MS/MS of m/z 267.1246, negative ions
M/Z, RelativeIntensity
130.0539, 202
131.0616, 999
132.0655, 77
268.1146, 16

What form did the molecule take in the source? [M-H]-
Which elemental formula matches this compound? C15H16N4O
Functional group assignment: amide, benzene ring, alkyne
Output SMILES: C#CCCCCC(=O)Nc1ccccc1-n1ccnn1
Instrument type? Bruker timsTOF Pro 2
Energy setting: stepped 20/40/60 eV
CCS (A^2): 165.6
